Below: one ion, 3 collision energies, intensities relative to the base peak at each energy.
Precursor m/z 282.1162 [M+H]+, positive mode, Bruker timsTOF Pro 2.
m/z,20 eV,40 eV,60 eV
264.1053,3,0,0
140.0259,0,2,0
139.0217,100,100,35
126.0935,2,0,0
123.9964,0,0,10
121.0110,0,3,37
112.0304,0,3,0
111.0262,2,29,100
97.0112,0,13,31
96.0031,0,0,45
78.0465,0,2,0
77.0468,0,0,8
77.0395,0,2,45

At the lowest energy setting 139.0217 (C7H7OS+) is the base peak; at the highest, 111.0262 (C6H7S+) is.
Fragments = 139.0217 C7H7OS+, 121.0110 C7H5S+, 111.0262 C6H7S+, 97.0112 C5H5S+, 96.0031 C5H4S+, 77.0395 C6H5+
Formula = C14H19NO3S
Smiles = CCc1ccsc1C(=O)N(CC(C)C(=O)O)C1CC1
Name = 3-[N-cyclopropyl-1-(3-ethylthiophen-2-yl)formamido]-2-methylpropanoic acid
